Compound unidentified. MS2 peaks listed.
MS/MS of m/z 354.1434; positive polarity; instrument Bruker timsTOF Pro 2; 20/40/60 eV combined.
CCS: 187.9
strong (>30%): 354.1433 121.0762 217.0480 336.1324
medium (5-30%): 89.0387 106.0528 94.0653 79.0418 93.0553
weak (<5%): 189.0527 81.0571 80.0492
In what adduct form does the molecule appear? [M+H]+
Give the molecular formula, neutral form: C17H18F3N3O2
Structure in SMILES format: CN(C)c1ccc(NC(=O)c2ccc(COCC(F)(F)F)cc2)nc1
